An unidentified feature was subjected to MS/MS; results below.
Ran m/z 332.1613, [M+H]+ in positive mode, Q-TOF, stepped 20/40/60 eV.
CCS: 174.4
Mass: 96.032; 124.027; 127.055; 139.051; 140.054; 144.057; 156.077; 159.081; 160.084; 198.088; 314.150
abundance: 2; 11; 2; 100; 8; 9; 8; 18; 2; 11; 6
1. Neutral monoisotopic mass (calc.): 331.1532
2. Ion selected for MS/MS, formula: C17H22N3O4+
3. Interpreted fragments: 198.088 C8H12N3O3+, 159.081 C11H11O+, 144.057 C8H6N3+, 139.051 C6H7N2O2+, 124.027 C5H4N2O2+
4. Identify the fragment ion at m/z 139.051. C6H7N2O2+
5. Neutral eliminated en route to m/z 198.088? C9H10O
6. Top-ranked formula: C17H21N3O4
7. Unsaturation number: 9
8. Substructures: amide; alcohol; methoxy; benzene ring; pyrrolidine; pyrazole
9. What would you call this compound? 1-(5-methoxy-1-methyl-1H-pyrazole-3-carbonyl)-5-(3-methoxyphenyl)pyrrolidin-3-ol
10. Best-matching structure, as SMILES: COc1cccc(C2CC(O)CN2C(=O)c2cc(OC)n(C)n2)c1
